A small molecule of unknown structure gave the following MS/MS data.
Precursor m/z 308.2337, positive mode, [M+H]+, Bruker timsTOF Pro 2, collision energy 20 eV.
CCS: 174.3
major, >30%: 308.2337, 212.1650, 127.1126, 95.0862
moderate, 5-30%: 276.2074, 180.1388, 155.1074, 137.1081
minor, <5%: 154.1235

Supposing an [M+H]+ ion, M works out to 308.2337 - 1.0073 = 307.2264 Da.
Formula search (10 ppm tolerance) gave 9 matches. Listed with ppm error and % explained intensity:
C10H29N9S -0.8 ppm, 7%
C17H29N3O2 +1.5 ppm, 61%
C12H30ClN7 +4.2 ppm, 0%
C10H26FN9O +6.5 ppm, 5%
Checked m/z 276.2074 again - fits C16H26N3O+ under C17H29N3O2, nothing fits under C10H29N9S.
Final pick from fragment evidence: C17H29N3O2, at +1.5 ppm, RDBE 5.
Working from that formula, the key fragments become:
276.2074 C16H26N3O+, loss of methanol (CH4O)
212.1650 C12H22NO2+, loss of C5H8N2
180.1388 C11H18NO+, loss of C6H12N2O
155.1074 C9H15O2+, loss of C8H15N3
137.1081 C8H13N2+, loss of C9H17NO2
127.1126 C8H15O+, loss of C9H15N3O
95.0862 C7H11+, loss of C10H19N3O2
Interpreted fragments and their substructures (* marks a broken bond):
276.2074 *CCC1(C(=O)NC(C)Cn2nc(C)cc2C)CCCC1
212.1650 *CC(C)NC(=O)C1(CCOC)CCCC1
180.1388 *CCC1(C(=O)NC(C)C*)CCCC1
155.1074 *C(=O)C1(CCOC)CCCC1
The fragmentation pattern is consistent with COCCC1(C(=O)NC(C)Cn2nc(C)cc2C)CCCC1, formula C17H29N3O2.
